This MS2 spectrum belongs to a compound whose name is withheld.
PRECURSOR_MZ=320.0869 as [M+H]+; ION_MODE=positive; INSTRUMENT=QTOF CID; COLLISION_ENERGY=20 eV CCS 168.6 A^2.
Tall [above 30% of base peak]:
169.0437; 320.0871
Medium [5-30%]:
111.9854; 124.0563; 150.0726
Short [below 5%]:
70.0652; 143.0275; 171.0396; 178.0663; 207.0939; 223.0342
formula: C15H14FN3O2S
groups: amide; lactam; benzene ring; thiazole; aryl fluoride
smiles: n1cscc1C(=O)N(C)C1CCN(c2ccccc2F)C1=O
